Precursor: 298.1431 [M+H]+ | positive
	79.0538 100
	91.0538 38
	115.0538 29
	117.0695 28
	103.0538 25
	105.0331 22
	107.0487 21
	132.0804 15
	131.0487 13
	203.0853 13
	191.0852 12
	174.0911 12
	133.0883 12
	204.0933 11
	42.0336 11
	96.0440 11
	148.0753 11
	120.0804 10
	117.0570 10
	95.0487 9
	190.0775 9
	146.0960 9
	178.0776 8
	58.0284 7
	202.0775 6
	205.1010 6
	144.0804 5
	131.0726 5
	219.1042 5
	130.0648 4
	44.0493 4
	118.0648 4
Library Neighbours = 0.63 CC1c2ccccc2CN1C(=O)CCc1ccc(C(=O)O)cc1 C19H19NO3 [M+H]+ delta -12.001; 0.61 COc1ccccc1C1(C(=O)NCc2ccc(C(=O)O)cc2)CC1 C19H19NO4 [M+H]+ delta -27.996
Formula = C18H19NO3
Rdbe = 10
Class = Organoheterocyclic compounds / Pyrrolidines
Name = L-Clausenamide
Smiles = c1(C2C(O)C(=O)N(C)C2C(O)c2ccccc2)ccccc1
Reported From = Clausena lansium, Clausena dunniana, Clausena anisata
Instrument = Orbitrap ID-X
Collision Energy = NCE 60%
